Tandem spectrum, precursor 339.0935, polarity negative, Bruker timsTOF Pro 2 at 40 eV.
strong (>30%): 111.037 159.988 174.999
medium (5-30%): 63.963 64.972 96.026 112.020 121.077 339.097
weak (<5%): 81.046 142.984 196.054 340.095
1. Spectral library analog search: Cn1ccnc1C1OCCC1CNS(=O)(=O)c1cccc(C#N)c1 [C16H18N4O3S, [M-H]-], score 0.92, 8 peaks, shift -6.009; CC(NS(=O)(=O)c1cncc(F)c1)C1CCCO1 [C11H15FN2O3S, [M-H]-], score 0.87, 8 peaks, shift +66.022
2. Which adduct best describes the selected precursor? [M-H]-
3. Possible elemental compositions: C14H17FN4O3S (+0.7 ppm), C9H20N6O4S2 (+6.0 ppm), C13H22Cl2F4O (+7.0 ppm), C10H19ClFN6O2P (+8.3 ppm), C18H19ClF2O2 (-10.0 ppm); 88 CHNOPSFCl formulas within 10 ppm
4. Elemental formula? C14H17FN4O3S
5. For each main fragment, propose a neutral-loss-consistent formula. 196.054 C8H10N3OS-; 174.999 C5H4FN2O2S-; 159.988 C5H3FNO2S-; 121.077 C7H9N2-; 96.026 C5H3FN-; 64.972 HO2S-; 63.963 O2S-
6. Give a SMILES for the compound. Cn1ccnc1C1OCCC1CNS(=O)(=O)c1cncc(F)c1
